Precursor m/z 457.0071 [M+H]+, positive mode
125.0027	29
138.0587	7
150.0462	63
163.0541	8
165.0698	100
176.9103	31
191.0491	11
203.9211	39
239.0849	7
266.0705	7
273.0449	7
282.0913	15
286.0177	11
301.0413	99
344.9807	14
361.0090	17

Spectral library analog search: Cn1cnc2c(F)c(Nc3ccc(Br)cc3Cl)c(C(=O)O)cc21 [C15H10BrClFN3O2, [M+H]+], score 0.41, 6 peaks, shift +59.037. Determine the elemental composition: C17H15BrClFN4O3. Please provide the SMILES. Cn1cnc2c(F)c(Nc3ccc(Br)cc3Cl)c(C(=O)NOCCO)cc21. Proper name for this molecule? Selumetinib. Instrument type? Orbitrap ID-X. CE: 60% (normalized).
